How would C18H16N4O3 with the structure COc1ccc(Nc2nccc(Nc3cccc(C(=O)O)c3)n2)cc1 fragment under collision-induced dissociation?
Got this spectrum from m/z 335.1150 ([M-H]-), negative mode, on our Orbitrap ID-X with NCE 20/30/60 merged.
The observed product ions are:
major:
147.0555 / 291.1238 [C17H15N4O-] / 335.1135 [C18H15N4O3-]
moderate:
117.0451 / 129.0451 / 132.0322 / 200.0696 [C10H8N4O-] / 276.1004
minor:
92.0247 [C4H2N3-] / 185.0823 [C10H9N4-] / 215.0928 [C11H11N4O-] / 273.1133 [C17H13N4-]
